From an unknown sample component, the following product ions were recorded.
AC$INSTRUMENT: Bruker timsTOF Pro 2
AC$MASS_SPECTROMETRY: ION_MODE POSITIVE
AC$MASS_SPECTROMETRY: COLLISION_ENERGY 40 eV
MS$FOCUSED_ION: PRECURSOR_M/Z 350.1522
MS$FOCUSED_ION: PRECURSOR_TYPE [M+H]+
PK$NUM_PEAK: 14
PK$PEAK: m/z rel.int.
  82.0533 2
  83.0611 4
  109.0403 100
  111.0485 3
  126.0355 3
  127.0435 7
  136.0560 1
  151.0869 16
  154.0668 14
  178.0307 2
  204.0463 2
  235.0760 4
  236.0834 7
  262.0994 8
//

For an [M+H]+ ion, the uncharged species has mass 350.1522 - 1.0073 = 349.1449 Da.
Accurate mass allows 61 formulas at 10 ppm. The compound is C17H20FN3O4 (+3.3 ppm, 9 rings plus double bonds).
Sub-formulas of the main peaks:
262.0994 C13H13FN3O2+, loss of C4H8O2
236.0834 C11H11FN3O2+, loss of C6H10O2
154.0668 C8H9FNO+, loss of C9H12N2O3
151.0869 C8H11N2O+, loss of C9H10FNO3
127.0435 C6H6FNO+, loss of C11H15N2O3
83.0611 C4H7N2+, loss of C13H14FNO4
Cleavage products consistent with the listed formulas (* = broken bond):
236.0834 *Oc1ccc(NC(=O)c2cn(*)nc2C)cc1F
154.0668 *Nc1ccc(OC(*)C)c(F)c1
151.0869 *C(=O)c1cn(C(C)C)nc1C
127.0435 *Nc1ccc(O*)c(F)c1
Confirmed: CC(Oc1ccc(NC(=O)c2cn(C(C)C)nc2C)cc1F)C(=O)O (C17H20FN3O4).
